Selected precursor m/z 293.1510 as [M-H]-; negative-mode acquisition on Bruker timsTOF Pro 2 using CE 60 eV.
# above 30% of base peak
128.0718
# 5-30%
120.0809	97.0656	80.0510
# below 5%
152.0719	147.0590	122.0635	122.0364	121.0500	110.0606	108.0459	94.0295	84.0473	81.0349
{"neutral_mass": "294.1580", "precursor_ion": "C15H21N2O4-", "fragments": "128.0718 C6H10NO2-; 120.0809 C8H10N-; 97.0656 C6H9O-; 94.0295 C5H4NO-; 80.0510 C5H6N-", "formula": "C15H22N2O4", "rdbe": "6", "groups": "carboxylic acid, amide, piperidine", "smiles": "Cc1noc(C)c1C(C)CC(=O)N1CCCC(C(=O)O)C1"}
